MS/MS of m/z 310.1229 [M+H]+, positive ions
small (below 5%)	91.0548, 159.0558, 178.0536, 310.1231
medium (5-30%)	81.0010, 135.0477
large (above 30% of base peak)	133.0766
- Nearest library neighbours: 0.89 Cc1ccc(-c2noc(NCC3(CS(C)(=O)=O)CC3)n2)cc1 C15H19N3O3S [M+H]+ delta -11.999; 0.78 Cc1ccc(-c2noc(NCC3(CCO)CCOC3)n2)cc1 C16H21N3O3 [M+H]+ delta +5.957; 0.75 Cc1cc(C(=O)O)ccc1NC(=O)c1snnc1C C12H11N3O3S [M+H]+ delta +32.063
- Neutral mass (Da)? 309.1147
- Formula: C14H19N3O3S
- Determine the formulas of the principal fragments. 135.0477 C5H11O2S+; 133.0766 C8H9N2+; 81.0010 CH5O2S+
- Putative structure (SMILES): Cc1ccc(-c2noc(NC(C)CCS(C)(=O)=O)n2)cc1
- Instrument: Bruker timsTOF Pro 2
- CE: 20 eV
- CCS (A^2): 244.1
